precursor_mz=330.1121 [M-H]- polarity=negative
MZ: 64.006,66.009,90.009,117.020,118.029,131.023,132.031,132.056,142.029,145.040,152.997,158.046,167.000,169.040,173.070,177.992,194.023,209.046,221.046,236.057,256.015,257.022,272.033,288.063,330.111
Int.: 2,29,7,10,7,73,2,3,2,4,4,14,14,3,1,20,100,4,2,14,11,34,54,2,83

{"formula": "C16H18ClN5O", "precursor_ion": "C16H17ClN5O-", "groups": "methoxy; benzene ring; imidazole; pyrimidine; aryl chloride", "smiles": "COc1ccc(CNc2nc(Cl)nc3c2ncn3C(C)C)cc1", "instrument": "Orbitrap ID-X, MSn scans merged into one pseudo-MS2", "collision_energy": "stepped or merged NCE 20/40/45/60"}
